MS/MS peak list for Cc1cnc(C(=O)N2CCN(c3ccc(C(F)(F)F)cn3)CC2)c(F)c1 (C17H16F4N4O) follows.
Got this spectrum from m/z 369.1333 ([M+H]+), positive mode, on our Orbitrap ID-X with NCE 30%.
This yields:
over 30%: 156.0452 181.0770 [C9H10FN2O+] 349.1263 [C17H16F3N4O+]
5 to 30%: 128.0504 169.0568 [C8H7F2N2+] 189.0632 [C8H8F3N2+] 369.1326 [C17H17F4N4O+]
up to 5%: 326.0888 [C15H12F4N3O+]
